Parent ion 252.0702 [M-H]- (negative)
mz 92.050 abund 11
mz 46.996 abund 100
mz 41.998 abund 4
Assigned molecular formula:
C12H15NO3S
Any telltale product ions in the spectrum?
41.998 = cyanate
Enter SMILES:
CSCC(C)C(=O)Nc1ccc(C(=O)O)cc1
MS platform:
Orbitrap ID-X
Energy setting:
NCE 60
